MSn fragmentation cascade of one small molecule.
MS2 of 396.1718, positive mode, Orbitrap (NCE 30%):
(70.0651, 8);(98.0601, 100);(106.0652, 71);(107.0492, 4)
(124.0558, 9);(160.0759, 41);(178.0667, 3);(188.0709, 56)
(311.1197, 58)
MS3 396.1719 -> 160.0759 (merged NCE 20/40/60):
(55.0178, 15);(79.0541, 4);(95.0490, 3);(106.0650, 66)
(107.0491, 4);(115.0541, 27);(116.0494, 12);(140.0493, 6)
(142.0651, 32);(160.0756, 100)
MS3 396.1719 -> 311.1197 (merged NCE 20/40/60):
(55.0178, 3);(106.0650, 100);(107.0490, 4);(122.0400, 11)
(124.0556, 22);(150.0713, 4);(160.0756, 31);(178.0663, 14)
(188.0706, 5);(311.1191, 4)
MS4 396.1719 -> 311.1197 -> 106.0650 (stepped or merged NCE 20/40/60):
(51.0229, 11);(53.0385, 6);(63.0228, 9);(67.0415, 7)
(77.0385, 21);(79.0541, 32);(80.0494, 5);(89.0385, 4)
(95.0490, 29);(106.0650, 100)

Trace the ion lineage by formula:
C22H23FN3O3+ -(C12H13FN2O2)-> C10H10NO+
C22H23FN3O3+ -(C4H7NO)-> C18H16FN2O2+ -(C11H8FNO2)-> C7H8N+
Adduct	[M+H]+
Formula	C22H22FN3O3
Smiles	O=C(Nc1ccc(CN2CCCC2=O)cc1)C1CC(=O)N(c2ccccc2F)C1
